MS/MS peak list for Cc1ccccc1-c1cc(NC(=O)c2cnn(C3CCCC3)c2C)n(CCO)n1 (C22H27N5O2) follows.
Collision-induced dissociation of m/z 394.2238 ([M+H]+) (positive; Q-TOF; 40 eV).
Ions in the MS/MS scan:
MEDIUM (5–30 %): 153.0664, 221.1290. LARGE (> 30 %): 109.0403 [C5H5N2O+], 177.1029 [C10H13N2O+].
